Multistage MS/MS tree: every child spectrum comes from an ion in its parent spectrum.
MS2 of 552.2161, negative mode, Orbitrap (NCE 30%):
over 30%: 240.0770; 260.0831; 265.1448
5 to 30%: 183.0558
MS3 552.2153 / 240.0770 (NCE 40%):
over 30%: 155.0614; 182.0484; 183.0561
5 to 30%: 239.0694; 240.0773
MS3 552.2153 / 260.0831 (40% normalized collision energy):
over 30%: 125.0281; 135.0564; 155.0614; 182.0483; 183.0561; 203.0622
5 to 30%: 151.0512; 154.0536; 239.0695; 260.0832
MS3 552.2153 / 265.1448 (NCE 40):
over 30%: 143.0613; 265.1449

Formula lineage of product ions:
C30H27FN7O3-, minus C17H17FN4O gives C13H10N3O2-
C30H27FN7O3-, minus C14H17FN4O2 gives C16H10N3O-
C30H27FN7O3-, minus C14H10FN3O3 gives C16H17N4-
Precursor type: [M-H]-. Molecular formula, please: C30H28FN7O3. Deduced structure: CNC(=O)c1cc(Oc2ccc(NC(=O)Nc3cc(C(C)(C)C)nn3-c3ccc4ncccc4c3)c(F)c2)ccn1. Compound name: Rebastinib.
